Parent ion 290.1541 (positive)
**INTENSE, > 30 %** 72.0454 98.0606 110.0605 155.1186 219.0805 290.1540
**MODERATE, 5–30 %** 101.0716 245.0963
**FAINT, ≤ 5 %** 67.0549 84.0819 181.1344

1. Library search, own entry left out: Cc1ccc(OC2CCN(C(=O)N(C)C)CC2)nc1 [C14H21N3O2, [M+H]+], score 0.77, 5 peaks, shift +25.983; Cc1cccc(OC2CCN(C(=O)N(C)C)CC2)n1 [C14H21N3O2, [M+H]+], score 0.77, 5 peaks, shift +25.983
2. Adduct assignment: [M+H]+
3. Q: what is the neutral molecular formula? C12H23N3O3S
4. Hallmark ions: 84.0819 = tetrahydropyridinium (piperidine type)
5. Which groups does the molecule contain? sulfonamide, urea, piperidine, pyrrolidine
6. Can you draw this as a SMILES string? CN(C)C(=O)N1CCC(S(=O)(=O)N2CCCC2)CC1
7. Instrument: Bruker timsTOF Pro 2
8. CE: 20 eV
